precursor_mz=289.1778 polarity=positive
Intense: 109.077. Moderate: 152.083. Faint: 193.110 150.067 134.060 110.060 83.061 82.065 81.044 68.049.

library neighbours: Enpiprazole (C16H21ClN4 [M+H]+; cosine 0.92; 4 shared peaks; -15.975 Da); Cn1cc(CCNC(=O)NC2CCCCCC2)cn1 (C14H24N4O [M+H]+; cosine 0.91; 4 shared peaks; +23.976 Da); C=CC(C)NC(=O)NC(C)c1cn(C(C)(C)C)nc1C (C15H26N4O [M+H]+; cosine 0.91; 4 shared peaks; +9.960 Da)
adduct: [M+H]+
neutral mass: 288.1699
formula: C14H20N6O
precursor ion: C14H21N6O+
fragments: 152.083 C7H10N3O+, 109.077 C6H9N2+, 82.065 C5H8N+
name: 2-amino-6-{1-[2-(1-methyl-1H-pyrazol-4-yl)ethyl]pyrrolidin-3-yl}pyrimidin-4-ol
smiles: Cn1cc(CCN2CCC(c3cc(O)nc(N)n3)C2)cn1
instrument: Bruker timsTOF Pro 2
collision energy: 40 eV
ccs: 162.7
